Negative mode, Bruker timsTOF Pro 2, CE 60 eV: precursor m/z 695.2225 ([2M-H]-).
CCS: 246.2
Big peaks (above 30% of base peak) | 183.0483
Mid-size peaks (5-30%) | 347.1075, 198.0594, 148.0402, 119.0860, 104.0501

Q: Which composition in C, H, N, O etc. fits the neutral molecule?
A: C17H20N2O4S
Q: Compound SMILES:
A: O=C(O)C(Cc1ccncc1)NS(=O)(=O)c1c(C)cc(C)cc1C
